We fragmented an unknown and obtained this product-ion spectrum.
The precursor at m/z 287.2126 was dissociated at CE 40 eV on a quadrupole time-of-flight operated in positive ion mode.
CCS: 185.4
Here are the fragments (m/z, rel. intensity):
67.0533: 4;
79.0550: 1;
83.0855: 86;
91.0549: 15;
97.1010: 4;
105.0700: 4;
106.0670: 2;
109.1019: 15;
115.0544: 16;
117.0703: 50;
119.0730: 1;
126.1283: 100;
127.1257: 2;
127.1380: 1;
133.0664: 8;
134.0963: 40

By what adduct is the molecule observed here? [M+H]+
Composition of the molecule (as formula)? C18H26N2O
Q: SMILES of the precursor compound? c1ccc(C2CC2NC(=O)C(N)CC2CCCCC2)cc1
